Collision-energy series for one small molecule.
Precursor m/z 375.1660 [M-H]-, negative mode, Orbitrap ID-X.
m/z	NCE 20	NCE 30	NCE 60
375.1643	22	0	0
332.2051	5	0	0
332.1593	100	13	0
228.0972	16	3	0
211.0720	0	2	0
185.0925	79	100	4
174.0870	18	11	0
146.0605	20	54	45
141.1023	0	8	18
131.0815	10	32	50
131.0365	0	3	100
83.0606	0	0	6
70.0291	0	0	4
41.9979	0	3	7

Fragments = 332.1593 C17H22N3O4-; 228.0972 C9H14N3O4-; 185.0925 C8H13N2O3-; 174.0870 C6H12N3O3-; 146.0605 C9H8NO-; 141.1023 C7H13N2O-; 131.0815 C5H11N2O2-
Formula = C18H24N4O5
Smiles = COc1cccc2ccn(CCC(=O)NC(CCCNC(N)=O)C(=O)O)c12
